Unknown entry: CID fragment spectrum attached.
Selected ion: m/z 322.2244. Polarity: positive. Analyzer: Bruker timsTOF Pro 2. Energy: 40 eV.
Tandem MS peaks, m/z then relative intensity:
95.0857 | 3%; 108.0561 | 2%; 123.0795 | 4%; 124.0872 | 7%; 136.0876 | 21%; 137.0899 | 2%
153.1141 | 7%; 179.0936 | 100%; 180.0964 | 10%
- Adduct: [M+H]+
- Determine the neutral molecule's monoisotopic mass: 321.2165
- What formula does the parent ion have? C16H28N5O2+
- Label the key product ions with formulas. 179.0936 C8H11N4O+, 153.1141 C7H13N4+, 136.0876 C7H10N3+, 124.0872 C6H10N3+, 123.0795 C8H11O+
- Deduce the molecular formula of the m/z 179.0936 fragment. C8H11N4O+
- If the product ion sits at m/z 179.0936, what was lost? C8H17NO
- Suggest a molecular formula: C16H27N5O2
- Degree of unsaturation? 6
- Key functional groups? methoxy; urea
- Propose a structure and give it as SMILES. COCCC1(CNC(=O)NCCc2nnc3n2CCC3)CCC1
- Molecule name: 3-{[1-(2-methoxyethyl)cyclobutyl]methyl}-1-(2-{5H,6H,7H-pyrrolo[2,1-c][1,2,4]triazol-3-yl}ethyl)urea
